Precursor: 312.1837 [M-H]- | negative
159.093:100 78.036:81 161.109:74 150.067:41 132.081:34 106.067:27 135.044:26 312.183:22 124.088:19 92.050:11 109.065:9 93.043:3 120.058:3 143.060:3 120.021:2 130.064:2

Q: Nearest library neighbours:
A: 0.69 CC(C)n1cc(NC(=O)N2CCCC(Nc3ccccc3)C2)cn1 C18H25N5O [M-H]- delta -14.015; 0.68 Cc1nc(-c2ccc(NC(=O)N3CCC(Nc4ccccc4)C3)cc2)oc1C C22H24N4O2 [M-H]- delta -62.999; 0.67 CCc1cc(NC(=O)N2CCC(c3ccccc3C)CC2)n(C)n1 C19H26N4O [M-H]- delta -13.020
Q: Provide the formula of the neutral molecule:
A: C17H23N5O
Q: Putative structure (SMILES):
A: CCc1cc(NC(=O)N2CCC(c3ccncc3)CC2)n(C)n1
Q: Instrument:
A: Bruker timsTOF Pro 2
Q: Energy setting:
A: 40 eV
Q: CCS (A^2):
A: 186.4
